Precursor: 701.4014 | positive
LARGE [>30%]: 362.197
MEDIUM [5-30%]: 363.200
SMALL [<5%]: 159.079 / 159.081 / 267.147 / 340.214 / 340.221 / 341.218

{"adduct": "[2M+Na]+", "formula": "C19H25N5O", "smiles": "Cc1nc(CN2CCN(C(=O)c3ccc(C4CCC4)cc3)CC2)n[nH]1", "instrument": "Bruker timsTOF Pro 2", "collision_energy": "20/40/60 eV combined", "ccs": "273.6"}
